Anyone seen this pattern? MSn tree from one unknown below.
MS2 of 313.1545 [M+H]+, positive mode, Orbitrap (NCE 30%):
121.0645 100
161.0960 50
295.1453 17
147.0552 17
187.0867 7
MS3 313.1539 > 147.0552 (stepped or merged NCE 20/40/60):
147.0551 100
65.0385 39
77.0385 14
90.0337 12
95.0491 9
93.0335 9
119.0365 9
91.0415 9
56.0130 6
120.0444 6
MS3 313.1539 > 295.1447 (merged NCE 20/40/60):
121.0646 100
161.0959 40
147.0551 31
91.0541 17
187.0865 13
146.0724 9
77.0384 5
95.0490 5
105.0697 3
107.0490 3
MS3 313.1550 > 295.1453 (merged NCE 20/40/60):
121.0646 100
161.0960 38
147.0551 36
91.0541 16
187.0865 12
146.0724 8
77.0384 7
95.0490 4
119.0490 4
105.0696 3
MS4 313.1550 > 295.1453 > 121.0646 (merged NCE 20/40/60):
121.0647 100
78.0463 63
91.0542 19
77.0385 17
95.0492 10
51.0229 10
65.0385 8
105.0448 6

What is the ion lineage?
C18H21N2O3+ -(C10H14O2)-> C8H7N2O+
C18H21N2O3+ -(H2O)-> C18H19N2O2+ -(C10H10N2O)-> C8H9O+
Q: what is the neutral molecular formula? C18H20N2O3
Give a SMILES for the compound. COc1ccc(CC(C)(O)CNc2nc3ccccc3o2)cc1
